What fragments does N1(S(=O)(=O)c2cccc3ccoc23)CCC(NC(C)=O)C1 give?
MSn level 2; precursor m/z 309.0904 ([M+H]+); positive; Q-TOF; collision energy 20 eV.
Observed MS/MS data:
<mz_values>149.038 180.996 250.054 267.080 309.090</mz_values>
<intensity_values>0.03 0.09 0.18 1.00 0.37</intensity_values>
<assignment>"C4H9N2O2S+" "C8H5O3S+" "C12H12NO3S+" "C12H15N2O3S+" "C14H17N2O4S+"</assignment>
Collision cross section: 161.3
